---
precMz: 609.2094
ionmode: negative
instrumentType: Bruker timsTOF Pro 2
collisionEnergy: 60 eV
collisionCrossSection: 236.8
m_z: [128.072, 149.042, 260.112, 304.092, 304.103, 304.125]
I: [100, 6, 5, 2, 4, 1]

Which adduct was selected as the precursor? [2M-H]-. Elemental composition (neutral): C16H19NO3S. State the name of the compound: 1-(3,4-dihydro-1H-2-benzothiopyran-1-carbonyl)piperidine-3-carboxylic acid. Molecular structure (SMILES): c1ccc2c(c1)C(C(=O)N1CCCC(C(=O)O)C1)SCC2.
